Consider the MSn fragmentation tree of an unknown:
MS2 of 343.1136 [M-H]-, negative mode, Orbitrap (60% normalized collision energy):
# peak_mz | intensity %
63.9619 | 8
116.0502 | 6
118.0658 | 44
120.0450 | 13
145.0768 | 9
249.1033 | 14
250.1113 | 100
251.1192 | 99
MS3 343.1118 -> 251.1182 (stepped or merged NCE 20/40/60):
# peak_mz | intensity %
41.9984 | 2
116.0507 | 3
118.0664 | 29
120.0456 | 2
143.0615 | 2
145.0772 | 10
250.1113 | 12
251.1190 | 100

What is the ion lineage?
C18H19N2O3S- -(C2H4O2S)-> C16H15N2O-
Top-ranked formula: C18H20N2O3S. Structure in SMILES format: CCS(=O)(=O)Nc1ccc2c(c1)CN(C(=O)c1ccccc1)CC2.
